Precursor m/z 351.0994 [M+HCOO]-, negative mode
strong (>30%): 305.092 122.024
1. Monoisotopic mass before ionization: 306.1004
2. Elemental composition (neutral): C18H14N2O3
3. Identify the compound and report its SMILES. O=C(COC(=O)c1cccnc1)Nc1ccc2ccccc2c1
4. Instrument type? Orbitrap ID-X
5. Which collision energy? merged NCE 15/20/60
